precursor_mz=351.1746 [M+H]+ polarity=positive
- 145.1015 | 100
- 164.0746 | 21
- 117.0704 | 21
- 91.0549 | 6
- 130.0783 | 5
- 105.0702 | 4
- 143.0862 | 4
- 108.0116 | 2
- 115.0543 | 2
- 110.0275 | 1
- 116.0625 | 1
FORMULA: C18H26N2O3S
PRECURSOR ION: C18H27N2O3S+
FRAGMENTS: 164.0746 C6H14NO2S+; 145.1015 C11H13+; 130.0783 C10H10+; 117.0704 C9H9+; 91.0549 C7H7+
GROUPS: sulfone, urea, benzene ring
SMILES: CC1C(C)S(=O)(=O)CCN1C(=O)NC1CCCCc2ccccc21
INSTRUMENT: Bruker timsTOF Pro 2
COLLISION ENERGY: 40 eV
CCS: 183.4
